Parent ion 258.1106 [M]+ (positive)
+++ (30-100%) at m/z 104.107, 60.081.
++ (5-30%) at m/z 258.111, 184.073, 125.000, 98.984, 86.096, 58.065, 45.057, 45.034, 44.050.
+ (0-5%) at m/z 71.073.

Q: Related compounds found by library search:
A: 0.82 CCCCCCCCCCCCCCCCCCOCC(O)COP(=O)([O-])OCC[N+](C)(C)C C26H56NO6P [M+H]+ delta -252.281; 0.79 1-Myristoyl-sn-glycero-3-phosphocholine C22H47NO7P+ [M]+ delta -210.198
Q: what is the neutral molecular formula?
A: C8H21NO6P+
Q: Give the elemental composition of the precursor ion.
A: C8H21NO6P+
Q: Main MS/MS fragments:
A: 104.107 C5H14NO+; 60.081 C3H10N+; 58.065 C3H8N+
Q: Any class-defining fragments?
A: 184.073 = phosphocholine head group, 104.107 = choline, 60.081 = protonated trimethylamine, 58.065 = dimethyliminium
Q: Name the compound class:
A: Glycerophosphocholines
Q: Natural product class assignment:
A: Fatty acids > Glycerophospholipids
Q: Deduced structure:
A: O(CC[N+](C)(C)C)P(=O)(O)OCC(O)CO
Q: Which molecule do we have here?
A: Choline Alfoscerate
Q: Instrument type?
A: Orbitrap ID-X, MSn scans merged into one pseudo-MS2
Q: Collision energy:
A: merged NCE 20/30/40/60
